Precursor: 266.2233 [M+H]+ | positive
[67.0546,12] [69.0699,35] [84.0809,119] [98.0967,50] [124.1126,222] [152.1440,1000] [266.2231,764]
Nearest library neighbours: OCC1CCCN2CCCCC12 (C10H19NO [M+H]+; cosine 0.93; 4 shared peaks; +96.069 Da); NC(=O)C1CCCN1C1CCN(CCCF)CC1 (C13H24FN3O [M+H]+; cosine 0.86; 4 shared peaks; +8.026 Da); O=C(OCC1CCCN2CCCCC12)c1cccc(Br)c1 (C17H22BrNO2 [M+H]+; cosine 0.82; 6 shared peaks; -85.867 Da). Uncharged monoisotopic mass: 265.2154. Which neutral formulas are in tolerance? C12H28FN3O2 (-2.0 ppm), C15H27N3O (+2.3 ppm), C8H24FN9 (+8.1 ppm). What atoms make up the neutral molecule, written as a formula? C15H27N3O. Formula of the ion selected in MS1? C15H28N3O+. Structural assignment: NC(=O)C1CCCN1C1CCN(CC2CCC2)CC1. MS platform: Bruker timsTOF Pro 2. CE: 20/40/60 eV combined. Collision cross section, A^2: 159.4.
